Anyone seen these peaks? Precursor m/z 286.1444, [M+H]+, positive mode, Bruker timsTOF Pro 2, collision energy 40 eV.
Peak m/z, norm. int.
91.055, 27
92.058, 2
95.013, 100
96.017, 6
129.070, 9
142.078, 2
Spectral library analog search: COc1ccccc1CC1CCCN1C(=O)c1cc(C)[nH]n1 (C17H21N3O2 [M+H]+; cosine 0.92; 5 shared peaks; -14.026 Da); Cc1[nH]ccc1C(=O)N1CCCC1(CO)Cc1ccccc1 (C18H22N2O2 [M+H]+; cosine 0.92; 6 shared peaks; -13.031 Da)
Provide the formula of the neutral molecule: C17H19NO3
Structure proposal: O=C(c1ccoc1)N1CCCC1(CO)Cc1ccccc1
Identify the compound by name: [2-benzyl-1-(furan-3-carbonyl)pyrrolidin-2-yl]methanol
